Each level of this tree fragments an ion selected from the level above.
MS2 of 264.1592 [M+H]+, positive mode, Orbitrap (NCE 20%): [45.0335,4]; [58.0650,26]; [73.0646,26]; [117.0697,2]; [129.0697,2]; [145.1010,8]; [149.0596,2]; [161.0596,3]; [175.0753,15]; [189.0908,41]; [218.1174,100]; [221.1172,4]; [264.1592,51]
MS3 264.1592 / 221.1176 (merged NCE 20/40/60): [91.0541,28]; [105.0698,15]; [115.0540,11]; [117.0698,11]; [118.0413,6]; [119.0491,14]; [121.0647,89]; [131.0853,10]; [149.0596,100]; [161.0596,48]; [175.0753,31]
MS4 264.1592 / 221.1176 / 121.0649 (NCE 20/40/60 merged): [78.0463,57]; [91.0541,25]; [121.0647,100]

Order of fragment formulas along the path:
C15H22NO3+, minus C2H5N gives C13H17O3+, minus C5H8O2 gives C8H9O+
{"formula": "C15H21NO3", "smiles": "CCOC1CCNC(c2ccc(C(=O)OC)cc2)C1"}
